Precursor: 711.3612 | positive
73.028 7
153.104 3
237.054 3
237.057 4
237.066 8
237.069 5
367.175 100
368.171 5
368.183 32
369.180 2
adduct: [2M+Na]+
formula: C18H24N4O3
smiles: O=C(NCCc1coc(-c2ccccc2)n1)NCCN1CCOCC1
name: 1-[2-(morpholin-4-yl)ethyl]-3-[2-(2-phenyl-1,3-oxazol-4-yl)ethyl]urea
instrument: Bruker timsTOF Pro 2
collision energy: stepped 20/40/60 eV
ccs: 272.8
